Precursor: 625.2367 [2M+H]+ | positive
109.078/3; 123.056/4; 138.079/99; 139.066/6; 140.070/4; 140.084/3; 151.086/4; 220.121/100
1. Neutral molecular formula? C14H20N2O4S
2. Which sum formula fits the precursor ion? C28H41N4O8S2+
3. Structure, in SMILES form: CCS(=O)(=O)Nc1ccc(NC(=O)C2CC2C)cc1OC
4. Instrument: Bruker timsTOF Pro 2
5. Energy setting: 60 eV
6. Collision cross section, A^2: 232.7
